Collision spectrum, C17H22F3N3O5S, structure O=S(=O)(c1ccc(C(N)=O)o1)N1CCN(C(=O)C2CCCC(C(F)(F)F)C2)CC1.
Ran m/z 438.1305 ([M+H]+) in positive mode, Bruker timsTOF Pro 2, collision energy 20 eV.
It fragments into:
131.0657; 4 [C7H9F2+] / 151.0732; 32 [C7H10F3+] / 179.0686; 11 [C8H10F3O+] / 260.0702; 73 [C9H14N3O4S+] / 262.0694; 5 / 438.1311; 100 [C17H23F3N3O5S+]
CCS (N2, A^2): 185.3
